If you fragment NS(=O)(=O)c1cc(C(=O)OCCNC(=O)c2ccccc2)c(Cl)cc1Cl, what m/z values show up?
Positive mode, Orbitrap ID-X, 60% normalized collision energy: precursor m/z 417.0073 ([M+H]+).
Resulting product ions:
(77.038, 32) C6H5+
(95.049, 133)
(105.033, 999) C7H5O+
(148.075, 442) C9H10NO+
(251.928, 27) C7H4Cl2NO3S+
